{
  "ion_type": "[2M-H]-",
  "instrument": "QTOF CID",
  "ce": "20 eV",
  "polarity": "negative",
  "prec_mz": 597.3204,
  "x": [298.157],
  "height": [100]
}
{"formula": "C17H21N3O2", "fragments": "298.157 C17H20N3O2-"}
